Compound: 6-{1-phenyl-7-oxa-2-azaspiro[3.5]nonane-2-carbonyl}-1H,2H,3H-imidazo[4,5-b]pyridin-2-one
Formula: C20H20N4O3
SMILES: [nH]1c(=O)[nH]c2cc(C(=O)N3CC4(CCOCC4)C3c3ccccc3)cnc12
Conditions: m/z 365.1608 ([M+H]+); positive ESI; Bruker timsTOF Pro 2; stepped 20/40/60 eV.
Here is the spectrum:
over 30%: 162.0309 [C7H4N3O2+]	191.0575 [C8H7N4O2+]	365.1616 [C20H21N4O3+]
5 to 30%: 134.0355 [C6H4N3O+]	135.0443 [C8H7O2+]	148.0513	163.0617 [C7H7N4O+]	164.0464 [C7H6N3O2+]	189.0424 [C8H5N4O2+]
up to 5%: 106.0403 [C5H4N3+]	107.0247	136.0510 [C6H6N3O+]	146.0358 [C7H4N3O+]	173.0471 [C8H5N4O+]	267.0887 [C14H11N4O2+]
Ion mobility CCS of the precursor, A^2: 191.9
